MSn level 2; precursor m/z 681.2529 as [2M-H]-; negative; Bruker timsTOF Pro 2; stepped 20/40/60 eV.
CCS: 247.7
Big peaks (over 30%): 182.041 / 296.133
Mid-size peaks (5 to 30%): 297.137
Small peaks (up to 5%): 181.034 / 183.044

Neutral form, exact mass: 341.1297. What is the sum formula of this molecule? C16H23NO5S. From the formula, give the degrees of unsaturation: 6. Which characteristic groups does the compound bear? carboxylic acid; sulfonamide; benzene ring; morpholine. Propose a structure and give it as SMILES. CC1OCCN(S(=O)(=O)c2ccc(C(C)(C)C(=O)O)cc2)C1C. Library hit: 2-{4-[(2,3-dimethylmorpholin-4-yl)sulfonyl]phenyl}-2-methylpropanoic acid.
